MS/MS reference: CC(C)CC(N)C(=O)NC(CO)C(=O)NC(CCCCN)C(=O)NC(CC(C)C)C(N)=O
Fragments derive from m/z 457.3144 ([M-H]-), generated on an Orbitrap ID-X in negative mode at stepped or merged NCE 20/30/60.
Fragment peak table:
> 30 %:
427.3022
5–30 %:
129.1028 186.1240 222.1603 239.1869 257.1973 409.2915 457.3118
≤ 5 %:
41.9982 139.0873
